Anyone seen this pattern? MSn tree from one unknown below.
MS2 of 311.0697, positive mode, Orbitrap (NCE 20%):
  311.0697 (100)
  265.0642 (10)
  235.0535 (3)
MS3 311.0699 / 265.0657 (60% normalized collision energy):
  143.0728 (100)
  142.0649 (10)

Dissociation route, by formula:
C13H15N2O5S+, minus CH2O2 gives C12H13N2O3S+
Question: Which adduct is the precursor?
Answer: [M+H]+
Question: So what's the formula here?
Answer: C13H14N2O5S
Question: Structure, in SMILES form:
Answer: c1cnc2c(C)ccc(S(=O)(=O)NCC(O)C(=O)O)c2c1
